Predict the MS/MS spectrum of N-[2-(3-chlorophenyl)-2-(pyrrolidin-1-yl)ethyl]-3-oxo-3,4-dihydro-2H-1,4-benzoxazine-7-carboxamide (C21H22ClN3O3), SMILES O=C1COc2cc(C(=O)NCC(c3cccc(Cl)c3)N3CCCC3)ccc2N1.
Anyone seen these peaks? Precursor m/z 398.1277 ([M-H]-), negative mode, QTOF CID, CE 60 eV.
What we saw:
147.033 100
175.051 84 C9H7N2O2-
203.047 56 C10H7N2O3-
119.037 14
173.036 12 C9H5N2O2-
161.048 8
132.046 3 C8H6NO-
160.040 3 C9H6NO2-
Collision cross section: 207.7
